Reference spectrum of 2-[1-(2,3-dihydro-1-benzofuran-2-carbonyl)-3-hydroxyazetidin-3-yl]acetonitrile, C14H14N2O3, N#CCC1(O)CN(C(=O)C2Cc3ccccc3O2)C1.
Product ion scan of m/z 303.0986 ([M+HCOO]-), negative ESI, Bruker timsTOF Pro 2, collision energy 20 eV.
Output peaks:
big peaks (> 30 %): 216.066 / 257.093 | mid-size peaks (5–30 %): 111.056 / 150.043 / 151.050 / 188.071 / 230.081 / 258.101 | small peaks (≤ 5 %): 145.028 / 174.056 / 239.083
CCS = 171.3
